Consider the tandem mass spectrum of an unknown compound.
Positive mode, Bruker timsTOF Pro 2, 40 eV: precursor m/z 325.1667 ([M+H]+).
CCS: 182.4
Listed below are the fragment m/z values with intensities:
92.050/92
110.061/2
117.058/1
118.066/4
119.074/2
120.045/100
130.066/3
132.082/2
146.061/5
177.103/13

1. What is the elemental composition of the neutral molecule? C18H20N4O2
2. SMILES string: Cc1ncccc1C(=O)NCC1CC(=O)N(C)C1c1cccnc1
